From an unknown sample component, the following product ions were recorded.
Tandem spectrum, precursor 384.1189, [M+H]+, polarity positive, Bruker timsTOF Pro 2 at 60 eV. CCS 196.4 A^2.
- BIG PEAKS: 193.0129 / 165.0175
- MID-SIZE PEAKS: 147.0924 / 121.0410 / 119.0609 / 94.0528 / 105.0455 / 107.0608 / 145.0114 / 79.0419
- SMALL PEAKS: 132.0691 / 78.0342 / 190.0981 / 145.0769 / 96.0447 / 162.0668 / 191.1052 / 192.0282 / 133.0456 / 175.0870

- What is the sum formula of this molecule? C20H18FN3O2S
- Assigned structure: O=C1C(NC(=O)c2sc3ccc(F)cc3c2C)CCCN1c1cccnc1
- Library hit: 5-fluoro-3-methyl-N-[2-oxo-1-(pyridin-3-yl)piperidin-3-yl]-1-benzothiophene-2-carboxamide
